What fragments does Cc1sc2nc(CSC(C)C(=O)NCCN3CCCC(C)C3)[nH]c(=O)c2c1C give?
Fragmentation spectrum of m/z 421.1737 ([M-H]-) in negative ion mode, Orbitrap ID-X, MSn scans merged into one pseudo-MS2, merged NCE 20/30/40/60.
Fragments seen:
add_peak(193.044, 100.0) / add_peak(41.998, 7.7) / add_peak(224.008, 5.5) / add_peak(191.029, 4.8) / add_peak(40.019, 3.2) / add_peak(152.018, 2.9) / add_peak(65.998, 2.1) / add_peak(150.038, 2.1)
